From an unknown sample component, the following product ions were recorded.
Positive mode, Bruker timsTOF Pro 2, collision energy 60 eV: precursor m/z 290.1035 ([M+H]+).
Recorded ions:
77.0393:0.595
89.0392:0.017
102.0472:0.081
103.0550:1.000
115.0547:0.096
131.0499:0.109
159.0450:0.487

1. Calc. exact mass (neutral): 289.0950
2. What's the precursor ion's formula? C15H16NO5+
3. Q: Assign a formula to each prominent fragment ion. 159.0450 C10H7O2+; 103.0550 C8H7+; 77.0393 C6H5+
4. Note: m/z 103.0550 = C8H7+
5. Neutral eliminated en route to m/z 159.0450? C5H9NO3
6. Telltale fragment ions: 77.0393 = phenyl
7. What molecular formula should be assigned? C15H15NO5
8. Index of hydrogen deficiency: 9
9. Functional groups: carboxylic acid; amide; benzene ring; morpholine; furan
10. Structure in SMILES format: c1(C)c(C(=O)N2CCOCC2C(=O)O)oc2ccccc12
